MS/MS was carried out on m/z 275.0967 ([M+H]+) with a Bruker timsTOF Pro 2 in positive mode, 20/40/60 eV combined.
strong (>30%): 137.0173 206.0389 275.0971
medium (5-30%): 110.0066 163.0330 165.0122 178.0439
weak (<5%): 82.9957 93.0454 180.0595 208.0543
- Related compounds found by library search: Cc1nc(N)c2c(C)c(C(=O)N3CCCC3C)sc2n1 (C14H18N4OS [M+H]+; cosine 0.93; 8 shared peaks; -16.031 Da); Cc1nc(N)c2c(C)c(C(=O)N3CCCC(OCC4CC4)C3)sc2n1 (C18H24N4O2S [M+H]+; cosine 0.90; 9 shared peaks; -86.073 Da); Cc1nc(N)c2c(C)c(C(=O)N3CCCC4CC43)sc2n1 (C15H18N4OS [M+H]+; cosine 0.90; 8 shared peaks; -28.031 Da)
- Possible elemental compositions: C14H20Cl2O (+1.1 ppm), C13H14N4OS (+2.2 ppm), C9H19FO6S (+2.9 ppm), C7H17Cl2FN6 (+6.7 ppm), C8H14F4N4S (+6.9 ppm); 31 CHNOPSFCl formulas within 10 ppm
- Best-fit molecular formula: C13H14N4OS
- Fragment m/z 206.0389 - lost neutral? C4H7N
- What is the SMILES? Cc1nc(N)c2c(C)c(C(=O)N3CC=CC3)sc2n1
